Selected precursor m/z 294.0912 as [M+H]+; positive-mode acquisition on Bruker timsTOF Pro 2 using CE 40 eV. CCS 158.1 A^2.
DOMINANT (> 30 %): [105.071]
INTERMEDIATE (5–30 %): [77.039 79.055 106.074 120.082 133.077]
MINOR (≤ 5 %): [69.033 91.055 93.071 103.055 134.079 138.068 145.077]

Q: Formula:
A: C13H15N3O3S
Q: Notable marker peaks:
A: 91.055 = benzyl/tropylium; 77.039 = phenyl
Q: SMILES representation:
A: c1(NS(=O)(=O)Cc2cccc(C)c2)noc(C2CC2)n1
